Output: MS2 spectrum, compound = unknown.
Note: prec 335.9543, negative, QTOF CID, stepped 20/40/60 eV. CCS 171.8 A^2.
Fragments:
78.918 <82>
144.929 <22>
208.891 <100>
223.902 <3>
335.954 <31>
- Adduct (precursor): [M-H]-
- Which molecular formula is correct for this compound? C10H12BrNO5S
- What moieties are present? carboxylic acid; sulfonamide; pyrrolidine; furan; aryl bromide
- Predicted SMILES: CC1(C(=O)O)CCCN1S(=O)(=O)c1ccc(Br)o1
- Molecule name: (2S)-1-[(5-bromofuran-2-yl)sulfonyl]-2-methylpyrrolidine-2-carboxylic acid
